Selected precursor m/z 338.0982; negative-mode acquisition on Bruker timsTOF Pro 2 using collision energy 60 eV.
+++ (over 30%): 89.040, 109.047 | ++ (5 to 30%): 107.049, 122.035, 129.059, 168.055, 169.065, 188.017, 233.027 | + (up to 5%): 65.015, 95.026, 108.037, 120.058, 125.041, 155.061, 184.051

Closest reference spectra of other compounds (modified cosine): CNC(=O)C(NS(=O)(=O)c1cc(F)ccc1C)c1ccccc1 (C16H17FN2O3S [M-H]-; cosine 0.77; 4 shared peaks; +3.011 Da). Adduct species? [M-H]-. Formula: C15H18FN3O3S. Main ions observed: 122.035 C5H4N3O-, 109.047 C7H6F-, 89.040 C7H5-. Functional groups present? sulfonamide, benzene ring, pyrazole, aryl fluoride. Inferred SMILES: Cc1ccc(S(=O)(=O)Nc2ccnn2C2CCCOC2)c(F)c1.
